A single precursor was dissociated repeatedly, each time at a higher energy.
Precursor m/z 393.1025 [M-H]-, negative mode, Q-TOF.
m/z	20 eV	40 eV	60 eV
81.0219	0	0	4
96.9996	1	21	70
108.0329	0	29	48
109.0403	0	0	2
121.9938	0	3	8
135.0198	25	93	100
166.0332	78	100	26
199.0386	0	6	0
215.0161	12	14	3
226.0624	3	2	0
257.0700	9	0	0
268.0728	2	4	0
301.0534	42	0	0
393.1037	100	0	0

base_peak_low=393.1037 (C20H17N4O3S-); base_peak_high=135.0198 (C6H3N2O2-)
1. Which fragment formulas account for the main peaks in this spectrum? 166.0332 C8H8NOS-, 135.0198 C6H3N2O2-, 108.0329 C5H4N2O-, 96.9996 C4H3NS-
2. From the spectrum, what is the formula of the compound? C20H18N4O3S
3. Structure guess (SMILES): O=C(Nc1ncccc1OCc1ccncc1)c1ccc(NC(=O)C2CC2)s1
